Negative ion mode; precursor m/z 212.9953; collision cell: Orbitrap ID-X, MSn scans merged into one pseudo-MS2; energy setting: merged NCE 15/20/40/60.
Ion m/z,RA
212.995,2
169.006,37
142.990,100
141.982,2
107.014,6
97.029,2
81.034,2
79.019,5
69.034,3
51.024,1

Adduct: [M-H]-
Candidate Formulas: C7H3FN2O5 (-0.1 ppm), C10H8ClFS (+3.0 ppm), C9H7ClO4 (-3.3 ppm); 10 CHNOPSFCl formulas within 5 ppm
Formula: C9H7ClO4
Smiles: O=C(O)c1ccc(Cl)c2c1OCCO2
Name: 8-chloro-2,3-dihydro-1,4-benzodioxine-5-carboxylic acid
